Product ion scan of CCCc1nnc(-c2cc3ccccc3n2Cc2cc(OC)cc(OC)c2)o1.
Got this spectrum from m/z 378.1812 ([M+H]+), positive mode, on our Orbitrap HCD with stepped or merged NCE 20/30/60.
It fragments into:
mz         norm. int. annotation
================================
91.054     16         C7H7+
95.049     8          C6H7O+
105.044    3
108.057    3
121.065    11         C8H9O+
144.044    5
151.075    100        C9H11O2+
240.113    12         C14H14N3O+
266.118    10         C17H16NO2+
308.139    5          C18H18N3O2+
378.181    42         C22H24N3O3+
